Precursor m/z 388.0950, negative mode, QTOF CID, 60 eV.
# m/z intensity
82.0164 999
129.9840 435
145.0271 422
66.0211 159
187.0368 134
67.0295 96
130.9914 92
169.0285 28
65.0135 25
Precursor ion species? [M-H]-. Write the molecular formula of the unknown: C16H18F3N3O3S. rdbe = 8. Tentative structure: CC1(C)CN(S(=O)(=O)c2c[nH]cn2)CC(c2cccc(C(F)(F)F)c2)O1.
